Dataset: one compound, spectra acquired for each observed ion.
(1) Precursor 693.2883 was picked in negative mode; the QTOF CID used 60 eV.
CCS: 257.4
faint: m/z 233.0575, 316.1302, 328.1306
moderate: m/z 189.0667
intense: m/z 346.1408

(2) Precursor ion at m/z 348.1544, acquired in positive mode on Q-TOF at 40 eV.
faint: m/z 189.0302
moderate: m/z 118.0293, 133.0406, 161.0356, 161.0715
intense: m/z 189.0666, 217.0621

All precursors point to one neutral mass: 347.1478 from 693.2883 as [2M-H]-, 347.1471 from 348.1544 as [M+H]+.
formula	C17H21N3O5
fragments	from the [M+H]+ precursor, 217.0621 C11H9N2O3+, 189.0666 C10H9N2O2+, 161.0715 C9H9N2O+, 161.0356 C8H5N2O2+, 133.0406 C7H5N2O+
smiles	CCn1c(=O)[nH]c2cc(C(=O)N3CC(C)OC(CO)C3)ccc2c1=O
name	3-ethyl-7-[2-(hydroxymethyl)-6-methylmorpholine-4-carbonyl]-1,2,3,4-tetrahydroquinazoline-2,4-dione
